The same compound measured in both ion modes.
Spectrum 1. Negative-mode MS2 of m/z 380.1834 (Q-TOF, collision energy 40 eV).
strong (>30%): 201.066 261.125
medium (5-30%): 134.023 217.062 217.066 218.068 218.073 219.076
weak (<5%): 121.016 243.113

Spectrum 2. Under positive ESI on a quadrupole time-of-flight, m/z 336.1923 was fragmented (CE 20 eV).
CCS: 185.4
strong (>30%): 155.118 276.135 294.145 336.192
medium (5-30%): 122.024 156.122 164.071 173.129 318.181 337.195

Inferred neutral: 335.1852 from 380.1834 as [M+HCOO]-; 335.1850 from 336.1923 as [M+H]+
Determine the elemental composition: C17H25N3O4. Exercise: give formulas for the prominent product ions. from the [M+HCOO]- precursor, 261.125 C14H17N2O3-, 219.076 C11H11N2O3-, 217.062 C11H9N2O3-, 201.066 C11H9N2O2-, 134.023 C7H4NO2-. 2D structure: CNC(=O)CC1(O)CCCN(C(=O)c2ccc(OC(C)C)nc2)C1.
